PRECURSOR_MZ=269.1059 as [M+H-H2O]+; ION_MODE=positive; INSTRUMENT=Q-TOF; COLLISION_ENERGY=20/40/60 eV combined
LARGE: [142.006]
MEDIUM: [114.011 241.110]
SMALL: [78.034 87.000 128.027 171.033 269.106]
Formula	C13H19ClN2O3
Smiles	CCC(CC)(CNC(=O)c1cc(Cl)cn1C)C(=O)O
